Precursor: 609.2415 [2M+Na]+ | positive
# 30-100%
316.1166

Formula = C15H19NO5
Fragments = 316.1166 C15H19NNaO5+
Instrument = Bruker timsTOF Pro 2
Collision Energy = 20/40/60 eV combined
Ccs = 223.6
